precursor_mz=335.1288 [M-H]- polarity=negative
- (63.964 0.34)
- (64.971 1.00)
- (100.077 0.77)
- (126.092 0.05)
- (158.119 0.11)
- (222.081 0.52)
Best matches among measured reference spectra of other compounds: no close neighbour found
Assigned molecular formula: C13H24N2O6S
Structural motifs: carboxylic acid; methoxy; sulfonamide; pyrrolidine
Give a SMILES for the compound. COCCN(C1CCOCC1)S(=O)(=O)N1CCCC1C(=O)O
Which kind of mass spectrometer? Bruker timsTOF Pro 2
CE: 40 eV
CCS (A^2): 173.1
